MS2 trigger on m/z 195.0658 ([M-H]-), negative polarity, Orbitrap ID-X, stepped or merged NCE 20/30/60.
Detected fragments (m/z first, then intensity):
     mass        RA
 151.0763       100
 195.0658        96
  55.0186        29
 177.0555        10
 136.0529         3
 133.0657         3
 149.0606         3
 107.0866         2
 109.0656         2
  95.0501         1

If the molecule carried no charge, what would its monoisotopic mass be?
196.0736
What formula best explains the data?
C10H12O4
Molecule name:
2,4-dihydroxy-3,5,6-trimethylbenzoic acid
Please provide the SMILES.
Cc1c(C)c(C(=O)O)c(O)c(C)c1O
Occurs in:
Umbelopsis ramanniana, Aspergillus nidulans
